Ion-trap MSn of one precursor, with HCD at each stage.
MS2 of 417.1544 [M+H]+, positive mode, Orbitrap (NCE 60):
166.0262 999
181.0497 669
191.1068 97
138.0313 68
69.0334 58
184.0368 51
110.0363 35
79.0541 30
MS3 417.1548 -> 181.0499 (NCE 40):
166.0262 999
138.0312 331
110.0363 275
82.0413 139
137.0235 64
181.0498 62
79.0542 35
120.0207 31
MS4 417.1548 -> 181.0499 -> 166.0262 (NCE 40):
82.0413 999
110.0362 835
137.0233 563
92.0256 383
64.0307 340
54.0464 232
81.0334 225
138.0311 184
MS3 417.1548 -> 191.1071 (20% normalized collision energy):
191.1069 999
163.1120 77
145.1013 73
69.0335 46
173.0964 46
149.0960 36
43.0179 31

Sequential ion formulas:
C22H25O8+ -(C13H16O4)-> C9H9O4+ -(CH3)-> C8H6O4+
C22H25O8+ -(C10H10O6)-> C12H15O2+
Formula: C22H24O8
Smiles: CC=CC1=CC2=C(CO1)C(=O)C(C)(O)C(OC(=O)c1c(O)cc(OC)c(O)c1C)C2
